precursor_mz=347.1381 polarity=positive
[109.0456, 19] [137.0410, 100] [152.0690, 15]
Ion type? [M+H]+. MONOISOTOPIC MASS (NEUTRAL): 346.1304. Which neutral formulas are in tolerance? C16H18F4N2O2 (+1.1 ppm), C21H21ClF2 (+2.4 ppm), C14H23F4O3P (-3.7 ppm), C17H22N4S2 (+6.5 ppm), C11H25ClFN4O3P (-8.3 ppm); 77 CHNOPSFCl formulas within 10 ppm. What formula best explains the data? C16H18F4N2O2. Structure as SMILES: C1CC(C(F)(F)F)N(C(C)=O)CC1NC(=O)c1ccc(F)c(C)c1. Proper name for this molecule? N-[1-acetyl-6-(trifluoromethyl)piperidin-3-yl]-4-fluoro-3-methylbenzamide. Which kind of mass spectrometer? Bruker timsTOF Pro 2. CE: 40 eV. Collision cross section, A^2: 174.4.
